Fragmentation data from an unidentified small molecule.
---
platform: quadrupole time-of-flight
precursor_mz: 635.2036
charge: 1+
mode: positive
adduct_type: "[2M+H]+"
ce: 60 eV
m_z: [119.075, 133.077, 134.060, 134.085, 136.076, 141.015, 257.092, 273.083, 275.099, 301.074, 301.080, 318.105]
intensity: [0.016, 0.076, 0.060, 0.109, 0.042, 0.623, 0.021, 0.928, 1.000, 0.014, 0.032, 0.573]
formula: C16H13F2N3O2
rdbe: 11
smiles: NC(=O)N1CCc2cc(NC(=O)c3ccc(F)c(F)c3)ccc21
